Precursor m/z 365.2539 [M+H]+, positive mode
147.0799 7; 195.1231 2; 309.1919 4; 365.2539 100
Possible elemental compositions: C13H33N8O2P (+0.6 ppm), C12H29FN10O2 (+2.0 ppm), C19H32N4O3 (-2.2 ppm), C19H35ClF2N2 (+2.6 ppm), C17H31F3N4O (+4.5 ppm); 10 CHNOPSFCl formulas within 5 ppm
Write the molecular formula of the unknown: C19H32N4O3
Candidate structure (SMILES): CC1CN(c2nnc(C3CCCO3)n2CC(C)C)CC2(CCOCC2)O1
Which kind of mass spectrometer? Orbitrap ID-X
Collision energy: NCE 20
